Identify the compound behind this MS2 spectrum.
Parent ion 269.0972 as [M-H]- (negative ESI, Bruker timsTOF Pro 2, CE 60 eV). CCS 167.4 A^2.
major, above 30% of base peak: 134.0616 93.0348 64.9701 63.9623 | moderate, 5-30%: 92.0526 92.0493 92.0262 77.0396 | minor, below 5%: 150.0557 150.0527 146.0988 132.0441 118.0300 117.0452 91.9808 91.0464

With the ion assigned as [M-H]-, the free molecule has mass 269.0972 + 1.0073 = 270.1045.
Searched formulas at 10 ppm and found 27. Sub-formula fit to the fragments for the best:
C12H16ClFN4 -1.0 ppm, 65%
C10H12F2N6O +1.5 ppm, 70%
C12H18N2O3S +2.5 ppm, 96%
C7H13F3N6O2 -2.7 ppm, 68%
A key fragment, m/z 63.9623, matches O2S- derived from C12H18N2O3S and has no counterpart in C10H12F2N6O.
Most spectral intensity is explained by C12H18N2O3S; it sits at +2.5 ppm with RDBE 5.
Main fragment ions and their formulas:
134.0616 C8H8NO-, loss of C4H9NO2S
92.0526 C3H10NS-, loss of C9H7NO3
92.0493 C6H6N-, loss of C6H11NO3S
64.9701 HO2S-, loss of C12H16N2O
63.9623 O2S-, loss of C12H17N2O
Substructure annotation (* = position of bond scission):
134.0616 *c1ccc(C(=O)NC)cc1
Conclusion: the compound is CNC(=O)c1ccc(S(=O)(=O)NCC(C)C)cc1, formula C12H18N2O3S.
